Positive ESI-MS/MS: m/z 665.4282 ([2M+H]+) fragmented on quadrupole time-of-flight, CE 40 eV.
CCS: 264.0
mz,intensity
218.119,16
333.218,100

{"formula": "C19H28N2O3", "fragments": "333.218 C19H29N2O3+; 218.119 C13H16NO2+", "smiles": "CC1CN(Cc2ccc(C(=O)N3CCCC3CO)cc2)CC(C)O1"}
